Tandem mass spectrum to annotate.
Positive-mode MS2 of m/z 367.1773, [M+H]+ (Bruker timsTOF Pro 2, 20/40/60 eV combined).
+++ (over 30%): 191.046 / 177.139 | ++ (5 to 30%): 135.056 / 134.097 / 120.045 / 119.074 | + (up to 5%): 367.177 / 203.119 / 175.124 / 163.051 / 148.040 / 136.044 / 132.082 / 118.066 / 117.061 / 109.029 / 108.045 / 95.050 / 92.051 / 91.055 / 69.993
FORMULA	C20H22N4O3
GROUPS	aniline nitrogen; urea; benzene ring; piperazine; furan
SMILES	Cc1ccccc1N1CCN(C(=O)Nc2cc(-c3ccoc3C)on2)CC1
NAME	N-[5-(2-methylfuran-3-yl)-1,2-oxazol-3-yl]-4-(2-methylphenyl)piperazine-1-carboxamide
